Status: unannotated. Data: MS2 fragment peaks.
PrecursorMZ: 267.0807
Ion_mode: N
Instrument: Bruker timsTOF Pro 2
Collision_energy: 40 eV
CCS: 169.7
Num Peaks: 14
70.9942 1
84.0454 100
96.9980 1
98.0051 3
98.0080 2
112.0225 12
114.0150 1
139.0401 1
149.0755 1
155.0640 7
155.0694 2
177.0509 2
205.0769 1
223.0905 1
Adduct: [M-H]-
Neutral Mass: 268.0882
Precursor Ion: C12H15N2O3S-
Fragments: 155.0640 C7H11N2S-; 112.0225 C5H6NS-; 84.0454 C4H6NO-
Formula: C12H16N2O3S
Rdbe: 6
Groups: carboxylic acid, amide, thiazole
Smiles: Cc1csc(CCCNC(=O)C2(C(=O)O)CC2)n1
Name: 1-{[3-(4-methyl-1,3-thiazol-2-yl)propyl]carbamoyl}cyclopropane-1-carboxylic acid
